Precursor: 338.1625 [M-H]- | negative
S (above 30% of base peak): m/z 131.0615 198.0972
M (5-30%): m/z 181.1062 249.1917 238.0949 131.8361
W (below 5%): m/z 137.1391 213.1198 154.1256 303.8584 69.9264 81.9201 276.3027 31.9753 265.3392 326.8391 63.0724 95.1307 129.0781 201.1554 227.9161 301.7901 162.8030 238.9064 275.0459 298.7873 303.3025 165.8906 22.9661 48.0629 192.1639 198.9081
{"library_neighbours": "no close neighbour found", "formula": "C18H21N5O2", "precursor_ion": "C18H20N5O2-", "fragments": "131.0615 C8H7N2-", "smiles": "Cc1nn(C)cc1C1OCCC1NC(=O)Cc1ccc2cn[nH]c2c1", "instrument": "Bruker timsTOF Pro 2", "collision_energy": "40 eV", "ccs": "184.7"}
